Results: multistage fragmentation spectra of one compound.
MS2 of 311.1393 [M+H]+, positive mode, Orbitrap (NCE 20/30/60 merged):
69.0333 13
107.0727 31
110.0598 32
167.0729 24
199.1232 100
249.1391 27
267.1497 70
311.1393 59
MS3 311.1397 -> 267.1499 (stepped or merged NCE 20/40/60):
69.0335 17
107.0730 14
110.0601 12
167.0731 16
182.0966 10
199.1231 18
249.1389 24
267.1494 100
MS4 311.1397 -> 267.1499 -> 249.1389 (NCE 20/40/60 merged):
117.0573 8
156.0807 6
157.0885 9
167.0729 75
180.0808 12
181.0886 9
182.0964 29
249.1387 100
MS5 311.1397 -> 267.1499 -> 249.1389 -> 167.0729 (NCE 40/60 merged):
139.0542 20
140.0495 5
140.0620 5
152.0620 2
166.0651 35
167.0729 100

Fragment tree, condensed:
C18H19N2O3+ -(CO2)-> C17H19N2O+ -(H2O)-> C17H17N2+ -(C5H8N)-> C12H9N+
formula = C18H18N2O3
smiles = C1CC1(C(=O)O)C(=O)Nc1cc(Cc2ccccn2)ccc1C
